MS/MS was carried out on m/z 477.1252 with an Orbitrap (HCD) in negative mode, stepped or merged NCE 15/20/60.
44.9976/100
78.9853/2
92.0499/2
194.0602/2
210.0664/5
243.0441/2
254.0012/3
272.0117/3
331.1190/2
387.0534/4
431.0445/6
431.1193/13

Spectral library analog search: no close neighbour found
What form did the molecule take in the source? [M+HCOO]-
Neutral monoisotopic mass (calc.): 432.1274
Molecular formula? C22H25ClN2O3S
Fragment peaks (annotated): 431.1193 C22H24ClN2O3S-
Which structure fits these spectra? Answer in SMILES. CS(=O)(=O)N(Cc1ccccc1Cl)c1ccc(C(=O)NC2CC3CCC2C3)cc1
